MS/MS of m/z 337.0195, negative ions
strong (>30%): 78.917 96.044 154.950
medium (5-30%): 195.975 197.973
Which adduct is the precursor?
[M-H]-
Molecule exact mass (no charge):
338.0266
Which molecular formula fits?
C14H15BrN2O3
What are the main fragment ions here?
154.950 C6H4Br-; 96.044 C5H6NO-; 78.917 Br-
Which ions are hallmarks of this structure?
78.917 = bromide
Suggested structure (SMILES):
Cc1nocc1CNC(C)(C(=O)O)c1cccc(Br)c1
Instrument:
Bruker timsTOF Pro 2
CE:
20 eV
Collision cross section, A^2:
257.8
